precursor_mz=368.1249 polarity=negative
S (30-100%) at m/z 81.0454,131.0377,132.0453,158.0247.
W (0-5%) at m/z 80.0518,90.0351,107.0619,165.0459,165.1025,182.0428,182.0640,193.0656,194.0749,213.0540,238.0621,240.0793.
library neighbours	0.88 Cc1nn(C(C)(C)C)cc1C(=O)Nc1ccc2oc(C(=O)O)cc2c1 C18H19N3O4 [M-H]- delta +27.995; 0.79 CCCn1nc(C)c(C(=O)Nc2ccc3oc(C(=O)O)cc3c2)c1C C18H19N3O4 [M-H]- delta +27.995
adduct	[M-H]-
formula	C19H19N3O5
fragments	158.0247 C9H4NO2-, 132.0453 C8H6NO-, 131.0377 C8H5NO-, 81.0454 C4H5N2-
smiles	C1COCCC1n1ncc(C(=O)Nc2ccc3oc(C(=O)O)cc3c2)c1C
name	5-[5-methyl-1-(oxan-4-yl)-1H-pyrazole-4-amido]-1-benzofuran-2-carboxylic acid
instrument	Bruker timsTOF Pro 2
collision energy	60 eV
ccs	206.2
